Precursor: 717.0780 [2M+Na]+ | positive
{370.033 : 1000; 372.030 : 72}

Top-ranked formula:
C14H12F3NO4S
Instrument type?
Bruker timsTOF Pro 2
Energy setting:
20/40/60 eV combined
CCS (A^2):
244.5
